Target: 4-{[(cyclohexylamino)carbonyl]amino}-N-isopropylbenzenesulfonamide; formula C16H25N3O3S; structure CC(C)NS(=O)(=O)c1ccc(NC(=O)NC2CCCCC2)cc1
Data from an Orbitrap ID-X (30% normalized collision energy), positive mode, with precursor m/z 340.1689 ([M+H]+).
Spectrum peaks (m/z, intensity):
mass/charge, abundance [%], ion
94.0649, 16.3, C6H8N+
156.0111, 96.5, C6H6NO2S+
199.0170, 100.0, C7H7N2O3S+
215.0848, 17.7, C9H15N2O2S+
216.0437, 44.7, C7H10N3O3S+
258.0906, 25.1, C10H16N3O3S+
281.0954, 29.4, C13H17N2O3S+
340.1680, 70.6, C16H26N3O3S+
